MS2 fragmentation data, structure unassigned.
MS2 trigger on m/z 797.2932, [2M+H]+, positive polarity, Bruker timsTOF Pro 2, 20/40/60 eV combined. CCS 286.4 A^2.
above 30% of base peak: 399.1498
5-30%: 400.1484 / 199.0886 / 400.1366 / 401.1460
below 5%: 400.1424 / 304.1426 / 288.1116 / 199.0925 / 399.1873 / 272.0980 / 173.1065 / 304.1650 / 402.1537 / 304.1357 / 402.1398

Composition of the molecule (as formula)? C20H22N4O3S
What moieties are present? amide; sulfonamide; benzene ring; pyrazole
Proposed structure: CNS(=O)(=O)c1cc(NC(=O)c2c(C)nn(-c3ccccc3)c2C)ccc1C
